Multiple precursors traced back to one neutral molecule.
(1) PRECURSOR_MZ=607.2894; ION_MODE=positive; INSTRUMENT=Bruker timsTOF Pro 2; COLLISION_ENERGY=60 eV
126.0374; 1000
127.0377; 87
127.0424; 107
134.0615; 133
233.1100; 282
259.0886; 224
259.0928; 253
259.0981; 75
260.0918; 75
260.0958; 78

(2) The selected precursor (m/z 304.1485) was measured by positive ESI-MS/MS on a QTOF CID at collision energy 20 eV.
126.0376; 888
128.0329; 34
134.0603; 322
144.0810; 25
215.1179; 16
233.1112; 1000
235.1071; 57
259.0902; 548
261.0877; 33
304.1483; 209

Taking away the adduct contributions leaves 303.1411 from 607.2894 as [2M+H]+, 303.1412 from 304.1485 as [M+H]+.
Question: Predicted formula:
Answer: C16H21N3OS
Question: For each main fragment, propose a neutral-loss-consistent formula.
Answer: from the [2M+H]+ precursor, 259.0886 C14H15N2OS+; 233.1100 C13H17N2S+; 134.0615 C8H8NO+; 126.0374 C6H8NS+
Question: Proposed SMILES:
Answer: c1(CNc2ccc(C(=O)NCC)cc2C)csc(CC)n1
